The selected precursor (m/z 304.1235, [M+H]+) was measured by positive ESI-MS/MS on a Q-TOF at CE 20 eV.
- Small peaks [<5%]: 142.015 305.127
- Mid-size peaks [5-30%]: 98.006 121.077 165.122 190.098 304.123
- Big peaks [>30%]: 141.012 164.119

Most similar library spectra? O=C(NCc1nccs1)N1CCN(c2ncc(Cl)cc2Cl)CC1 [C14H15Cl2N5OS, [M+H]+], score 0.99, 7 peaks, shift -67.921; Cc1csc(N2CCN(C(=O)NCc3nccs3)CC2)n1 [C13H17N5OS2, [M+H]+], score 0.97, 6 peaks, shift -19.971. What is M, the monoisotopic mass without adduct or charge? 303.1154. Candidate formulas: C11H24ClFNO3P (-1.4 ppm), C14H17N5OS (+2.8 ppm), C19H14FN3 (-3.1 ppm), C11H13N9O2 (-9.9 ppm); 34 CHNOPSFCl formulas within 10 ppm. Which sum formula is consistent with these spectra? C14H17N5OS. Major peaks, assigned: 164.119 C9H14N3+, 141.012 C5H5N2OS+, 98.006 C4H4NS+. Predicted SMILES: O=C(NCc1nccs1)N1CCN(c2ccccn2)CC1.
